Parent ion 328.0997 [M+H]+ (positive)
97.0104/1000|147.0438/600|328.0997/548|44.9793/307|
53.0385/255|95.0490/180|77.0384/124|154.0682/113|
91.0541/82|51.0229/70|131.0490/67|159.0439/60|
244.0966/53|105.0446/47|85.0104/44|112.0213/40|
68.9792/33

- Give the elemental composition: C18H17NO3S
- Key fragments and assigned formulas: 154.0682 C8H12NS+; 147.0438 C9H7O2+; 97.0104 C5H5S+; 77.0384 C6H5+; 53.0385 C4H5+
- Notable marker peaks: 77.0384 = phenyl
- Enter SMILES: CCCN(Cc1ccsc1)C(=O)c1cc(=O)c2ccccc2o1
- Which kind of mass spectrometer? Orbitrap ID-X, MSn scans merged into one pseudo-MS2
- CE: merged NCE 20/30/40/60
